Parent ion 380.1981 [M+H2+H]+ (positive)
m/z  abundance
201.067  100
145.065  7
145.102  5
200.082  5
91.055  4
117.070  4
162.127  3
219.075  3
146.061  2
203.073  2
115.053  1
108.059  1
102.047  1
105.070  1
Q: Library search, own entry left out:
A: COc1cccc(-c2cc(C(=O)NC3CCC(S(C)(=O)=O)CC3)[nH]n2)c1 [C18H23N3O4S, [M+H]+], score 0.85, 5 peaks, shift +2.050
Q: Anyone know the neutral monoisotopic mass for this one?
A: 377.1739
Q: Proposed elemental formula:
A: C22H23N3O3
Q: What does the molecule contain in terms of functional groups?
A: amide; methoxy; benzene ring; pyrazole
Q: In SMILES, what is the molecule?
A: COc1cccc(-c2cc(C(=O)NCC3CCOC3c3ccccc3)[nH]n2)c1
Q: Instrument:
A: Bruker timsTOF Pro 2
Q: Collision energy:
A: 40 eV
Q: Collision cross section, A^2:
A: 198.7
